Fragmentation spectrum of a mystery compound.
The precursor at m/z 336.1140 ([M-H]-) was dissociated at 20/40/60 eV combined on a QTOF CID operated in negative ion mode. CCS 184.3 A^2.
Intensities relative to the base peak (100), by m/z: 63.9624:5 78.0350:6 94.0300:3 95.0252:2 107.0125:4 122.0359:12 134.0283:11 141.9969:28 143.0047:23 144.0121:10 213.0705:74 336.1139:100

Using [M-H]-, the arithmetic 336.1140 + 1.0073 gives 337.1213 Da for M.
Taking C14H19N5O3S from the 60 candidates at 10 ppm (+1.2 ppm error, RDBE 8).
Annotated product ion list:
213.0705 C9H13N2O2S-, loss of C5H5N3O
144.0121 C5H6NO2S-, loss of C9H12N4O
141.9969 C5H4NO2S-, loss of C9H14N4O
134.0283 C4H8NO2S-, loss of C10H10N4O
122.0359 C5H4N3O-, loss of C9H14N2O2S
78.0350 C5H4N-, loss of C9H14N4O3S
63.9624 O2S-, loss of C14H18N5O
Candidate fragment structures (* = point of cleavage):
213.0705 *c1cc(S(=O)(=O)N2CCCC2)cn1C
144.0121 *c1cc(S(*)(=O)=O)cn1C
141.9969 *c1cc(S(*)(=O)=O)cn1C
134.0283 *S(=O)(=O)N1CCCC1
Hit: 1-methyl-N-(1-methyl-1H-pyrazol-4-yl)-4-(pyrrolidine-1-sulfonyl)-1H-pyrrole-2-carboxamide, C14H19N5O3S, Cn1cc(NC(=O)c2cc(S(=O)(=O)N3CCCC3)cn2C)cn1
